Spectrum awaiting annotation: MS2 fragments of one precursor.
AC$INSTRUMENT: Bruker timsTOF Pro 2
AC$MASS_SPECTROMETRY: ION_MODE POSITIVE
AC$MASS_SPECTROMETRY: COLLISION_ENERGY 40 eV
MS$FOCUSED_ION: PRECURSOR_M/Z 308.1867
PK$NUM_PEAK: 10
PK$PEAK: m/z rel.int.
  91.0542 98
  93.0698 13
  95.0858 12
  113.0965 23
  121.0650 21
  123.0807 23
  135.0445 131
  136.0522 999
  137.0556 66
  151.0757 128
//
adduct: [M+H]+
formula: C17H25NO4
smiles: CCC1OCCCC1C(=O)NCc1cccc(OC)c1OC
